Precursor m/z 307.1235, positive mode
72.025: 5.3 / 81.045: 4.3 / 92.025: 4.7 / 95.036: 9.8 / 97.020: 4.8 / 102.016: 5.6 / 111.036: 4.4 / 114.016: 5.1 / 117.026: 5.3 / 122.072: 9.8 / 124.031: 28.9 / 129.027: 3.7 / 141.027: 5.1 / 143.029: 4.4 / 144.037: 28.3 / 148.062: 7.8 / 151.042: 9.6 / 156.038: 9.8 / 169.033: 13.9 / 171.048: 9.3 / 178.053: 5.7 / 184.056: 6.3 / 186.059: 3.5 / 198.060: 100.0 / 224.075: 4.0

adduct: [M+H]+
neutral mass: 306.1153
formula: C12H12F2N8
groups: pyrimidine
smiles: Cc1nc(C2CN(c3cc(C(F)F)nc4ncnn34)C2)n[nH]1
instrument: Bruker timsTOF Pro 2
collision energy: 60 eV
ccs: 170.7
